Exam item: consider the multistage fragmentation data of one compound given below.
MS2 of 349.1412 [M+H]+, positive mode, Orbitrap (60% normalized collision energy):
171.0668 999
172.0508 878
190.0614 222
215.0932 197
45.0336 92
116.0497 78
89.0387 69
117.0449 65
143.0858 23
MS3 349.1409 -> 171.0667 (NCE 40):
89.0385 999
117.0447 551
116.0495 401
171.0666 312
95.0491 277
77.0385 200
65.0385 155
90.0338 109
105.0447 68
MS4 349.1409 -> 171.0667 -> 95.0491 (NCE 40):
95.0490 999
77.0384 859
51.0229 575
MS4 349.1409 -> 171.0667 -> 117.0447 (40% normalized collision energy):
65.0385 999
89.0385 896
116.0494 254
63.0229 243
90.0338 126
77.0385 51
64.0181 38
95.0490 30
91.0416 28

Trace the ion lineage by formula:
C18H17N6O2+ -(C9H10N2O2)-> C9H7N4+ -(C2H2N2)-> C7H5N2+
formula: C18H16N6O2
smiles: O=C(NCCn1cc(-c2ccco2)cn1)c1cnn(-c2ccccc2)n1
